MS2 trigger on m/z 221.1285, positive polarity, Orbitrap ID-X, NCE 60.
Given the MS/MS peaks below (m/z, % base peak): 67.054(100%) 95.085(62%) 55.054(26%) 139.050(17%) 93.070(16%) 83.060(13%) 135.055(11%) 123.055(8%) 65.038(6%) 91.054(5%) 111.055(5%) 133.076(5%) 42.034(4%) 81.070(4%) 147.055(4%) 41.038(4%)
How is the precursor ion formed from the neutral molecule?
[M+H]+
Composition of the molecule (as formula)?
C12H16N2O2
Annotated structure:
Cn1cc(C(=O)O)c(C2CC3CCC2C3)n1
